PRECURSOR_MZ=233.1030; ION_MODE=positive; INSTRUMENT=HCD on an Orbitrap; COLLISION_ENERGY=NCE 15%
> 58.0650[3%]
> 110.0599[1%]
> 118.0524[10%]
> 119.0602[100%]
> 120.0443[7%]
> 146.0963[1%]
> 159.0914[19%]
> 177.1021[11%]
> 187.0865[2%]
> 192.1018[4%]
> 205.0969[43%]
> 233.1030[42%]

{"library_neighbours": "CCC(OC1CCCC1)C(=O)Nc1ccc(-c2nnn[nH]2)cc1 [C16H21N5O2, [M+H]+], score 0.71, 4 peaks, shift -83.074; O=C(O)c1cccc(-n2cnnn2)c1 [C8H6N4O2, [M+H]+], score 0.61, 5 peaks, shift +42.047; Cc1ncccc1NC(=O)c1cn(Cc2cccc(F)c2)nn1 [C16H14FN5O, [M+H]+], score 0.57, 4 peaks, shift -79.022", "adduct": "[M+H]+", "neutral_mass": "232.0960", "formula": "C11H12N4O2", "smiles": "CC(C)(C(=O)O)n1cc(-c2ccccn2)nn1"}
